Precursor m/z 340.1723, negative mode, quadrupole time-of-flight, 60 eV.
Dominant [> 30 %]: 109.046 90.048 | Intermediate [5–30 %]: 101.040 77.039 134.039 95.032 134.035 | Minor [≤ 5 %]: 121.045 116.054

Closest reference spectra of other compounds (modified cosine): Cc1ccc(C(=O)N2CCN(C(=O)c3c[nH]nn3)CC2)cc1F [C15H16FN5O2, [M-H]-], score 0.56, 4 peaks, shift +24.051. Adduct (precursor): [M-H]-. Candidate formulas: C12H27N3O8 (-0.7 ppm), C21H24FNO2 (+1.4 ppm), C15H26F3NO4 (-5.3 ppm), C13H29ClFN5S (-6.0 ppm), C9H21F6N7 (+9.7 ppm); 38 CHNOPSFCl formulas within 10 ppm. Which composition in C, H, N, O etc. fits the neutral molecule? C21H24FNO2. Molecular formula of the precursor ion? C21H23FNO2-. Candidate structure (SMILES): C(Cc1cccc(F)c1)N(Cc1ccc(C(=O)O)cc1)C1CCCC1.
